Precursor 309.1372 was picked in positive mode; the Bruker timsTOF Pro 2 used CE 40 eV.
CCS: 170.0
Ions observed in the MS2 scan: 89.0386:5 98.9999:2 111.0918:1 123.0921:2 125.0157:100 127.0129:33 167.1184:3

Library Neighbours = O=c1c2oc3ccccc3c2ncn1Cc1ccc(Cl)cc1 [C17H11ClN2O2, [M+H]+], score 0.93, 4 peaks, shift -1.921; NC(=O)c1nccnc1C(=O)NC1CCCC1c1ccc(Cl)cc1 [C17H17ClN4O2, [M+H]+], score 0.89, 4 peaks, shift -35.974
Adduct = [M+H]+
Neutral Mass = 308.1292
Candidate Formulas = C13H22ClFN2O3 (-1.2 ppm), C16H21ClN2O2 (+2.5 ppm), C8H19F3N4O5 (-2.7 ppm), C11H22Cl2N6 (+5.3 ppm); 35 CHNOPSFCl formulas within 10 ppm
Formula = C16H21ClN2O2
Fragments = 167.1184 C9H15N2O+; 125.0157 C7H6Cl+; 89.0386 C7H5+
Diagnostic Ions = 125.0157 = chlorobenzyl
Rdbe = 7
Groups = alcohol; benzene ring; pyrazole; aryl chloride
Smiles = Cc1nn(CC(O)COCc2ccc(Cl)cc2)c(C)c1C
Name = 1-[(4-chlorophenyl)methoxy]-3-(3,4,5-trimethyl-1H-pyrazol-1-yl)propan-2-ol
